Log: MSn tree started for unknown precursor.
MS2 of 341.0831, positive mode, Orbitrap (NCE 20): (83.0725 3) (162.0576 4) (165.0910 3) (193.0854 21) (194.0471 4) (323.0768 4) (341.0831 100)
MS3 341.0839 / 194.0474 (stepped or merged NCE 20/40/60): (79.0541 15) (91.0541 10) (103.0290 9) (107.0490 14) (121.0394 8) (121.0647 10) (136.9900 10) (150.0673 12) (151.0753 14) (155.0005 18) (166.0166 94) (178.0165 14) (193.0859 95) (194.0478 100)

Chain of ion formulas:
C14H18ClN4O2S+, minus C5H9NO2S gives C9H9ClN3+
Q: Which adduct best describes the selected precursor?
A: [M+H]+
Q: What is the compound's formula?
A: C14H17ClN4O2S
Q: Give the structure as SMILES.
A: N1(c2ncc(C#N)cc2Cl)CCCN(S(=O)(=O)C2CC2)CC1
